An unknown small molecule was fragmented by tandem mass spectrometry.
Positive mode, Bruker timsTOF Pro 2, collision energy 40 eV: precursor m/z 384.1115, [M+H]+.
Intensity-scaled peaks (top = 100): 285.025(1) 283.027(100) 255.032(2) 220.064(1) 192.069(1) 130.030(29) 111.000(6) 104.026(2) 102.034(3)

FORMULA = C20H18ClN3O3
SMILES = O=C(c1ccccc1-c1nc(-c2cccc(Cl)c2)no1)N1CCCC(O)C1
NAME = 1-{2-[3-(3-chlorophenyl)-1,2,4-oxadiazol-5-yl]benzoyl}piperidin-3-ol
